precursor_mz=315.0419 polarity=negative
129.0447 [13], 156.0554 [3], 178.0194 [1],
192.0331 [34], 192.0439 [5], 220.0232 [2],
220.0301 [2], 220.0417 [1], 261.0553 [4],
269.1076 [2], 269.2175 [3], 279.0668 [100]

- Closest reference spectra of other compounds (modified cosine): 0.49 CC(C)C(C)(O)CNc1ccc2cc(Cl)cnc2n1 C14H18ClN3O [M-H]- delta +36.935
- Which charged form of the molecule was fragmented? [M+Cl]-
- Mass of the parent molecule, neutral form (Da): 280.0727
- Candidate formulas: C11H13N4O3P (-0.1 ppm), C12H13ClN4O2 (-0.7 ppm), C11H17ClO6 (+4.0 ppm), C10H18ClN2O3P (-6.6 ppm); 45 CHNOPSFCl formulas within 10 ppm
- What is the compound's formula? C12H13ClN4O2
- Neutral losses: ClH (hydrogen chloride) to 279.0668
- Write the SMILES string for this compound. CNC(=O)C(O)CNc1ccc2cc(Cl)cnc2n1
- MS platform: Bruker timsTOF Pro 2
- CE: 20/40/60 eV combined
- CCS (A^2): 170.9
